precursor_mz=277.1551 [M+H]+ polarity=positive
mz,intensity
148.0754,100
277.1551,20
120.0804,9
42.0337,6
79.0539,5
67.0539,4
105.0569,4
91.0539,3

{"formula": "C15H20N2O3", "groups": "carboxylic acid, amide, aniline nitrogen, benzene ring, piperidine", "smiles": "CN(C)c1ccc(C(=O)N2CCC(C(=O)O)CC2)cc1", "instrument": "Orbitrap ID-X", "collision_energy": "merged NCE 20/30/60"}
